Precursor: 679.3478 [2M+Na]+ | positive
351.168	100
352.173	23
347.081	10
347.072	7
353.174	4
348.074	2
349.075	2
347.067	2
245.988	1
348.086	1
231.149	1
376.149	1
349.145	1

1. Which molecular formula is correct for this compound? C19H24N2O3
2. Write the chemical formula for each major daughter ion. 351.168 C19H24N2NaO3+
3. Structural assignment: C(C)(=O)N1CC(O)CC1C(=O)N1Cc2ccccc2C2(CCC2)C1
4. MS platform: Bruker timsTOF Pro 2
5. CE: 40 eV
6. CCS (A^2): 255.5
